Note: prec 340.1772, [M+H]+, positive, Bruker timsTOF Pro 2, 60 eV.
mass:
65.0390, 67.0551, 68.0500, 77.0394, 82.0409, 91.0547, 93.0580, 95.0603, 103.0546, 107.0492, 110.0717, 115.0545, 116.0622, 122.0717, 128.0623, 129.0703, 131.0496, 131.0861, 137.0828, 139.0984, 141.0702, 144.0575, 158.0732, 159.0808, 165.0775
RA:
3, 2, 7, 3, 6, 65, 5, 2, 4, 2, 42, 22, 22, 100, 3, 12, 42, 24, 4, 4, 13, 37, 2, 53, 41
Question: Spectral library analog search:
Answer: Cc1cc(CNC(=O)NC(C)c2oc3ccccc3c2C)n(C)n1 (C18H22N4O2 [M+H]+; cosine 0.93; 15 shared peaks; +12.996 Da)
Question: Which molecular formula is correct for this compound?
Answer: C18H21N5O2
Question: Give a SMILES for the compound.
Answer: Cc1c(C(C)NC(=O)NCc2nnc3n2CCC3)oc2ccccc12
